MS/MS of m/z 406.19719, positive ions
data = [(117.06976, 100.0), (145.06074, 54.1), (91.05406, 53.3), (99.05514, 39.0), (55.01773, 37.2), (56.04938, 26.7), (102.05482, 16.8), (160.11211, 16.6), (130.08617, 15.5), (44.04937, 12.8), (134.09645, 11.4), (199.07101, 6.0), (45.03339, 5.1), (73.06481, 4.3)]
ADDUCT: [M+H]+
FORMULA: C20H27N3O6
RDBE: 9
CLASS: Organic acids and derivatives > Carboxylic acids and derivatives > Amino acids, peptides, and analogues
SMILES: CCOC(=O)C(CCc1ccccc1)NC(C)C(=O)N1C(=O)N(C)CC1C(=O)O
NAME: imidapril
INSTRUMENT: Orbitrap ID-X
COLLISION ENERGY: NCE 60
